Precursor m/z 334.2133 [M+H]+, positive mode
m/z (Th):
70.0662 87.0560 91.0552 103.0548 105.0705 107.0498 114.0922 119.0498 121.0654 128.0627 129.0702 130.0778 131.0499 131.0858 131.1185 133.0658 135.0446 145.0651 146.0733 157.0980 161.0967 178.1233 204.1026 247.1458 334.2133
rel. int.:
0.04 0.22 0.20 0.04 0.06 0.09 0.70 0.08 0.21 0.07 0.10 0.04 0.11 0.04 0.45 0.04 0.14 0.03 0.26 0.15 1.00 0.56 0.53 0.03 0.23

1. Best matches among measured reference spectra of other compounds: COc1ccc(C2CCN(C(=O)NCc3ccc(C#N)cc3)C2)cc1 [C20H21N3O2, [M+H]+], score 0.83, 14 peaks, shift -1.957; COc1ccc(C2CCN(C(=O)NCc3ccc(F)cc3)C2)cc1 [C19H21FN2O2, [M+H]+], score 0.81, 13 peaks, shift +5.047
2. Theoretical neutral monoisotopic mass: 333.2052
3. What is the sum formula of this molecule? C18H27N3O3
4. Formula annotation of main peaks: 204.1026 C12H14NO2+, 178.1233 C11H16NO+, 161.0967 C11H13O+, 131.1185 C6H15N2O+, 114.0922 C6H12NO+
5. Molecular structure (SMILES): COc1ccc(C2CCCN2C(=O)NCCNC(=O)C(C)C)cc1
6. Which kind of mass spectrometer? Bruker timsTOF Pro 2
7. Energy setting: 20/40/60 eV combined
8. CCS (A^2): 184.7
